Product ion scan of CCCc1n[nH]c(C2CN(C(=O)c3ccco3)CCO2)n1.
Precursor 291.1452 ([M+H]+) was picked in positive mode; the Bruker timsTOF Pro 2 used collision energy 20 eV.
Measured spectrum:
95.0132 9
138.0552 35
139.0393 4
154.0976 3
179.1296 6
180.0659 7
202.0980 4
204.1134 7
220.1085 33
223.1195 10
273.1349 6
291.1455 100
